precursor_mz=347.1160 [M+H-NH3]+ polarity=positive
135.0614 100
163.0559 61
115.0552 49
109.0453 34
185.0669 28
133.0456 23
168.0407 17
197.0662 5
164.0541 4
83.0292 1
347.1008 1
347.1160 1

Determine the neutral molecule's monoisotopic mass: 363.1343. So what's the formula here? C16H18FN5O4. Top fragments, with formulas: 185.0669 C6H9N4O3+, 163.0559 C10H8FO+, 135.0614 C9H8F+, 133.0456 C9H6F+, 109.0453 C7H6F+. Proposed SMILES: CCc1[nH]nc(C(=O)NCC(Cc2ccc(F)cc2)C(N)=O)c1[N+](=O)[O-]. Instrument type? Bruker timsTOF Pro 2. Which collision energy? 20/40/60 eV combined. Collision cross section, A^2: 169.0.
